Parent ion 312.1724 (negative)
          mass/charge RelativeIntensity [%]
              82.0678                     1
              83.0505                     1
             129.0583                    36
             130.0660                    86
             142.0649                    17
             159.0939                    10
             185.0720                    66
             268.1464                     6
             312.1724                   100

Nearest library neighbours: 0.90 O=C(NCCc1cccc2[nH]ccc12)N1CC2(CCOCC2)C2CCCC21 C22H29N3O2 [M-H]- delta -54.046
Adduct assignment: [M-H]-
Candidate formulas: C13H26F3N3S (-0.9 ppm), C9H25FN7O2P (+1.7 ppm), C18H23N3O2 (+2.1 ppm); 26 CHNOPSFCl formulas within 10 ppm
Predicted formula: C18H23N3O2
Top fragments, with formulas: 185.0720 C11H9N2O-; 159.0939 C10H11N2-; 142.0649 C10H8N-; 130.0660 C9H8N-; 129.0583 C9H7N-
In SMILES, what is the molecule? O=C(NCCc1ccc2[nH]ccc2c1)N1C2CCC1CC(O)C2
Which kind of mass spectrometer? Bruker timsTOF Pro 2
CE: 40 eV
Collision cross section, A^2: 171.6
